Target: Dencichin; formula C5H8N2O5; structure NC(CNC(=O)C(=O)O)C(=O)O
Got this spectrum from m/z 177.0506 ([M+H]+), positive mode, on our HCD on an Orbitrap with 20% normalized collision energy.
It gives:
42.0337 7
59.0601 83
60.0441 3
70.0284 24
76.0389 4
86.0233 7
87.0549 56
88.0389 100
105.0655 34
115.0499 5
116.0339 89
125.0103 13
131.0449 15
147.0046 3
159.0398 4
160.0238 20
177.0506 8
